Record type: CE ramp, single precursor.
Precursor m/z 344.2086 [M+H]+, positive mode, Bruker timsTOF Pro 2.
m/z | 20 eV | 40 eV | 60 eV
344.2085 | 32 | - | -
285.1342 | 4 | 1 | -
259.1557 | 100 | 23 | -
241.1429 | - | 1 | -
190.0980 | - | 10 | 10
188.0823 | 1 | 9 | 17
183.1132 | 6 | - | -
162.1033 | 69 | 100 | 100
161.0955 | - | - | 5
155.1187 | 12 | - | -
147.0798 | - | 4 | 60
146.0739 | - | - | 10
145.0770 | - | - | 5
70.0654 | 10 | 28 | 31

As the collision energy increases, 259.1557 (C14H19N4O+) gives way to 162.1033 (C9H12N3+) as the dominant ion.
1. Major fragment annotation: 259.1557 C14H19N4O+; 190.0980 C10H12N3O+; 188.0823 C10H10N3O+; 162.1033 C9H12N3+; 155.1187 C8H15N2O+; 70.0654 C4H8N+
2. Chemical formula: C18H25N5O2
3. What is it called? (2S)-N2-(1,2-dimethyl-1H-1,3-benzodiazol-5-yl)-N1-(propan-2-yl)pyrrolidine-1,2-dicarboxamide
4. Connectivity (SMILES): Cc1nc2cc(NC(=O)C3CCCN3C(=O)NC(C)C)ccc2n1C
